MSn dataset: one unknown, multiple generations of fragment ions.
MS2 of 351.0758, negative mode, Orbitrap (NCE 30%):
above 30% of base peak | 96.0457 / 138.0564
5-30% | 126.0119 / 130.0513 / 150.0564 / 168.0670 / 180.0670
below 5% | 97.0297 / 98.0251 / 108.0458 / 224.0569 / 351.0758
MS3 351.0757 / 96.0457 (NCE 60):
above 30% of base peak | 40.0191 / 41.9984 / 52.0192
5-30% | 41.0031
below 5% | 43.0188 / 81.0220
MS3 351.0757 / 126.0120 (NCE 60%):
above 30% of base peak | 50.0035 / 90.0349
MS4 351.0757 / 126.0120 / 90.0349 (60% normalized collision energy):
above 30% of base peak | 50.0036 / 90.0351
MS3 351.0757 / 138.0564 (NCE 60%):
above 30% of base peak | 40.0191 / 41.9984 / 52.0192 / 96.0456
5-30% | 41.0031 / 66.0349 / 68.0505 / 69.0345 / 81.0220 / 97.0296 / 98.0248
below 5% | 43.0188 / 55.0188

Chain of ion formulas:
C16H16ClN2O5-, minus C11H10ClNO4 gives C5H6NO-
C16H16ClN2O5-, minus C10H11NO5 gives C6H5ClN-, minus ClH gives C6H4N-
C16H16ClN2O5-, minus C9H8ClNO3 gives C7H8NO2-
PRECURSOR_TYPE: [M-H]-
Determine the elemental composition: C16H17ClN2O5
Structural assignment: O=C(NC1(C(=O)O)CCOC1)C1CC(=O)N(c2ccccc2Cl)C1
